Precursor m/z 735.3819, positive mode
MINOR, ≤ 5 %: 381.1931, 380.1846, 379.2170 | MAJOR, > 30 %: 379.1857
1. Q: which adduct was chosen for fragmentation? [2M+Na]+
2. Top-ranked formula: C18H24N6O2
3. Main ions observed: 379.1857 C18H24N6NaO2+
4. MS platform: Bruker timsTOF Pro 2
5. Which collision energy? 40 eV
6. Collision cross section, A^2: 271.4
